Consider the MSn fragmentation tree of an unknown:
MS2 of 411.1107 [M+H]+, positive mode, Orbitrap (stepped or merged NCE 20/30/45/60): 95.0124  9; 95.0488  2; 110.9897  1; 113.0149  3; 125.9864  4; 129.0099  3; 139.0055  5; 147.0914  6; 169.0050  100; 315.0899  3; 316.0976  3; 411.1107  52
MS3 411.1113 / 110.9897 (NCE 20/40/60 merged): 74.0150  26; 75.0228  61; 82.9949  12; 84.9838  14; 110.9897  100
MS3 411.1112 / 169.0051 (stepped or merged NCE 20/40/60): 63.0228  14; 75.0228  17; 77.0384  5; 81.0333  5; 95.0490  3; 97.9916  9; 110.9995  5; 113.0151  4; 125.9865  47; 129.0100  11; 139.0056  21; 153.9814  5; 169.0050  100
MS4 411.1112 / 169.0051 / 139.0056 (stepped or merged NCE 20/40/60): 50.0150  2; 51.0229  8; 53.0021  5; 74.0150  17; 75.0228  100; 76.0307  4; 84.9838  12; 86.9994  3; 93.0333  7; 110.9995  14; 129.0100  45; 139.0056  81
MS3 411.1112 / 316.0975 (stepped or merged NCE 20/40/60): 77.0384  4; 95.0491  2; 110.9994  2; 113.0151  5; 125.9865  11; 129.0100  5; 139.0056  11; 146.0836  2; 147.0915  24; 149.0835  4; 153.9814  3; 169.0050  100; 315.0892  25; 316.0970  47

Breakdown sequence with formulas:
C22H20ClN2O4+, minus C14H14N2O2 gives C8H6ClO2+
1. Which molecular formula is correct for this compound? C22H19ClN2O4
2. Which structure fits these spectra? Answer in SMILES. COc1ccc(Cl)cc1C(=O)Nc1ccc2c(c1)CCCN2C(=O)c1ccco1
